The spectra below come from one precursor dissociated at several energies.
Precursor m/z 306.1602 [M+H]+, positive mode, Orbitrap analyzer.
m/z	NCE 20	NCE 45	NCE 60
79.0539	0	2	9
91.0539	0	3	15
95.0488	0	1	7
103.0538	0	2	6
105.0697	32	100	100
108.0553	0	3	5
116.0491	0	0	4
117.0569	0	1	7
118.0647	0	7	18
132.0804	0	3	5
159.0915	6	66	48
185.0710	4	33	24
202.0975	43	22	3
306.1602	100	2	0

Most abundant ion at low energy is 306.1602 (C19H20N3O+); at high energy it is 105.0697 (C8H9+).
1. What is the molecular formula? C19H19N3O
2. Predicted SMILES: Cc1cc(C(=O)NC(C)c2ccccc2)n(-c2ccccc2)n1
